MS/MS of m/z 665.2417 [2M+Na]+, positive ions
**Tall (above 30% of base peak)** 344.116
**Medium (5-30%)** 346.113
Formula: C14H19N5O2S
Instrument: Bruker timsTOF Pro 2
Collision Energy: 20 eV
Ccs: 267.5
